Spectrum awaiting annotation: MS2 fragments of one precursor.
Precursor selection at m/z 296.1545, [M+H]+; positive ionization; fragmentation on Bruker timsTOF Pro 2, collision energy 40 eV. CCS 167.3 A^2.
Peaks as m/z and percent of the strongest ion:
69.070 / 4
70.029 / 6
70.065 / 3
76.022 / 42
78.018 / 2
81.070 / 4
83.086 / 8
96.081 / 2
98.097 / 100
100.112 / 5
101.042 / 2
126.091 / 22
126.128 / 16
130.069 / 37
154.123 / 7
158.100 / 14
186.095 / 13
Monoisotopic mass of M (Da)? 295.1467. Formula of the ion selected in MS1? C13H22N5OS+. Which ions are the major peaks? 186.095 C9H16NOS+; 158.100 C8H16NS+; 130.069 C6H12NS+; 126.128 C8H16N+; 126.091 C7H12NO+; 98.097 C6H12N+; 83.086 C6H11+; 76.022 C2H6NS+. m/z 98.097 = C6H12N+. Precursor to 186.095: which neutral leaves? C4H6N4. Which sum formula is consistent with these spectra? C13H21N5OS. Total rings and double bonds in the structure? 6. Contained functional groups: amide, thioether. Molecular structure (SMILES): n1(CC=C)nnnc1SC(C)C(=O)N1CCCCCC1.
